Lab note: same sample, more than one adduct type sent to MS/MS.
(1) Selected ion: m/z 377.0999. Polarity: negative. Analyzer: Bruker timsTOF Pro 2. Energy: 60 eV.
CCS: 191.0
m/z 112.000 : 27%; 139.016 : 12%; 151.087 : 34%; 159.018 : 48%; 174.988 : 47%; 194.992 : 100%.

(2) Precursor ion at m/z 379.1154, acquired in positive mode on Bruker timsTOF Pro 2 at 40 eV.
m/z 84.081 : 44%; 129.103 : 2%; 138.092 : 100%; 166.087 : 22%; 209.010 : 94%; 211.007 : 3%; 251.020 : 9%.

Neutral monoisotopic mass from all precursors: 378.1072 from 377.0999 as [M-H]-, 378.1081 from 379.1154 as [M+H]+.
{"formula": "C15H18ClF3N4O2", "fragments": "from the [M-H]- precursor, 194.992 C6H3ClF3N2-; 174.988 C6H2ClF2N2-; 159.018 C6H2F3N2-; 151.087 C8H11N2O-", "smiles": "NC(=O)C1CCCCN1C(=O)CCNc1ncc(C(F)(F)F)cc1Cl"}
